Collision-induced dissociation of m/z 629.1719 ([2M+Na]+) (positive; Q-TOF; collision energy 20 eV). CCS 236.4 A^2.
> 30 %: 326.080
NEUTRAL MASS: 303.0907
FORMULA: C16H14FNO4
